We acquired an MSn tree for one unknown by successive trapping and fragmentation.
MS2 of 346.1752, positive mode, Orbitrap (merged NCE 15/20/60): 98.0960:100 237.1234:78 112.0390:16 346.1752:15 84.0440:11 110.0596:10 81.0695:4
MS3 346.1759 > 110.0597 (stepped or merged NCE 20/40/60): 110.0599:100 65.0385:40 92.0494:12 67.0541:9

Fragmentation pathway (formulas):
C18H24N3O4+ -(C12H16N2O3)-> C6H8NO+
{"adduct": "[M+H]+", "formula": "C18H23N3O4", "smiles": "Cc1cccnc1OCC1CCN(C(=O)CN2C(=O)CCC2=O)CC1"}
